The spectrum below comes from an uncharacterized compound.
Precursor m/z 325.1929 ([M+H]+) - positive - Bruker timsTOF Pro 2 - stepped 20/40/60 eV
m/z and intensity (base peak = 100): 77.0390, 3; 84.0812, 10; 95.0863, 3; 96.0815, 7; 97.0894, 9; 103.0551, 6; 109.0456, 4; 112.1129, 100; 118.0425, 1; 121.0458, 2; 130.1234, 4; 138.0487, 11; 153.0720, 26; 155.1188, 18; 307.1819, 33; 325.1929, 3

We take [M+H]+, so the intact neutral weighs 325.1929 - 1.0073 = 324.1856 Da.
Against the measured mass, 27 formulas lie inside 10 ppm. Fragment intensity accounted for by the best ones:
C17H25FN2O3 +2.2 ppm, 100%
C12H26ClFN6O +4.8 ppm, 83%
C11H26FN6O2P +5.4 ppm, 83%
C20H24N2O2 +5.7 ppm, 93%
C10H22F2N8O2 +6.9 ppm, 83%
Only C17H25FN2O3 explains m/z 138.0487, assigning it to C8H7FO+; C20H24N2O2 does not.
best_formula=C17H25FN2O3 ppm_error=+2.2 rdbe=6
How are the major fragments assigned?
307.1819 C17H24FN2O2+, loss of water (H2O)
155.1188 C8H15N2O+, loss of C9H11FO2
153.0720 C9H10FO+, loss of C8H16N2O2
138.0487 C8H7FO+, loss of C9H19N2O2
112.1129 C7H14N+, loss of C10H12FNO3
109.0456 C7H6F+, loss of C10H20N2O3; fluorobenzyl
97.0894 C6H11N+, loss of C11H15FNO3
96.0815 C6H10N+, loss of C11H16FNO3
84.0812 C5H10N+, loss of C12H16FNO3
Fragment-to-structure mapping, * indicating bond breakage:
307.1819 *C(C)(C)C1CCCN1C(=O)NC(C)c1ccc(F)c(OC)c1
155.1188 *NC(=O)N1CCCC1C(*)(C)C
153.0720 *C(C)c1ccc(F)c(OC)c1
112.1129 *N1CCCC1C(*)(C)C
The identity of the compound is COc1cc(C(C)NC(=O)N2CCCC2C(C)(C)O)ccc1F, formula C17H25FN2O3.
